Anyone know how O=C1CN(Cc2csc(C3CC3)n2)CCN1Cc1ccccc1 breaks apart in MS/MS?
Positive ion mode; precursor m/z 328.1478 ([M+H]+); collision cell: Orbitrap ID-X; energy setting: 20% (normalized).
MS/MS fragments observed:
m/e & abundance & label \\
138.0370 & 1.00 & C7H8NS+ \\
328.1475 & 0.73 & C18H22N3OS+ \\
300.1530 & 0.43 & C17H22N3S+ \\
228.0840 & 0.09 &  \\
140.0527 & 0.07 & C7H10NS+ \\
148.1119 & 0.04 & C10H14N+ \\
195.0950 & 0.04 & C10H15N2S+ \\
189.1020 & 0.03 & C11H13N2O+ \\
175.1230 & 0.03 & C11H15N2+ \\
91.0542 & 0.02 & C7H7+ \\
181.0792 & 0.02 & C9H13N2S+ \\
156.0475 & 0.02 &  \\
